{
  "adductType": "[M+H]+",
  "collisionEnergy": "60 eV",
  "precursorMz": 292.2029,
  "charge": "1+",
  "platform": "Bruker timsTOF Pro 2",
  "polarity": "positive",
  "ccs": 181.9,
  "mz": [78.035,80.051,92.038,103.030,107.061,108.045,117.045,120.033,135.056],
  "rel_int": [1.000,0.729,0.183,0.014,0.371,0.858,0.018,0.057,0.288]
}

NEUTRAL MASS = 291.1947
PRECURSOR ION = C16H26N3O2+
FRAGMENTS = 108.045 C6H6NO+, 80.051 C5H6N+, 78.035 C5H4N+
FORMULA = C16H25N3O2
RDBE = 6
GROUPS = amide, pyridine
SMILES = CNc1ncccc1C(=O)NCCC1CC(C)OC(C)C1
